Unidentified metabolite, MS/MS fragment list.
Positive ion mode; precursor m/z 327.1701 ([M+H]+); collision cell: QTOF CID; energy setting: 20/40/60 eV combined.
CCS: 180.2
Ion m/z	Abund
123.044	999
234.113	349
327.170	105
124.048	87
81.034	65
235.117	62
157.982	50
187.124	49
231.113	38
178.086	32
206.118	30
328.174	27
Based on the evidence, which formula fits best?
C19H22N2O3
Structure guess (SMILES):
Cc1cc(C(=O)N2CCCC(C(=O)Nc3ccccc3)C2)c(C)o1
Any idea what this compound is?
1-(2,5-dimethylfuran-3-carbonyl)-N-phenylpiperidine-3-carboxamide
